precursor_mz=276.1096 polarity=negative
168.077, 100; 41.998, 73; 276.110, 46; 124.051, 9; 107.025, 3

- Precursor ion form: [M-H]-
- Calculate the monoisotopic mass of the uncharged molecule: 277.1175
- what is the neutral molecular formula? C12H15N5O3
- Loss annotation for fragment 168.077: C5H4N2O
- Characteristic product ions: 41.998 = cyanate
- Functional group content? amide; piperidine; pyrazole
- Molecular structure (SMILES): O=C(Cc1ccn[nH]1)N1CCC(c2n[nH]c(=O)o2)CC1
- MS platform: Orbitrap ID-X
- Collision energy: NCE 20/30/60 merged
